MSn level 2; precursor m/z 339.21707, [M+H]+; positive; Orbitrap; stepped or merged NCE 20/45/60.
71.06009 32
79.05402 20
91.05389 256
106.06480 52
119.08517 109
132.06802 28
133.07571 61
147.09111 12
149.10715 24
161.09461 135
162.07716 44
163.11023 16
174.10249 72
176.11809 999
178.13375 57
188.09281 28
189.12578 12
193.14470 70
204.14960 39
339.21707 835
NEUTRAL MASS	338.2107
FORMULA	C20H26N4O
DIAGNOSTIC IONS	91.05389 = benzyl/tropylium
SMILES	CCC(C(=O)NC1CCc2nc(N(C)C)ncc2C1)c1ccccc1
